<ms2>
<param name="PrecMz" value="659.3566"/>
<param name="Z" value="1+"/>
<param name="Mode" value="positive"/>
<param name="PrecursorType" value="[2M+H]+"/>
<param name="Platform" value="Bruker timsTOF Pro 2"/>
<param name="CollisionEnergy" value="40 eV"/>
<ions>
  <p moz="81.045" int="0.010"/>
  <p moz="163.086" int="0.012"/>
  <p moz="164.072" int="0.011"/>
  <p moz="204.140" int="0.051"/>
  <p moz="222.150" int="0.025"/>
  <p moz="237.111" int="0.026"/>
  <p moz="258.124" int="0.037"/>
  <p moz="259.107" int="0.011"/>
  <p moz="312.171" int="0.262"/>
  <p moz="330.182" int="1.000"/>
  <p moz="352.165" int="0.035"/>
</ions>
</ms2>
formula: C18H23N3O3
smiles: c1(OCC2CN(C(=O)Cc3ccn[nH]3)CC(C)(C)O2)ccccc1
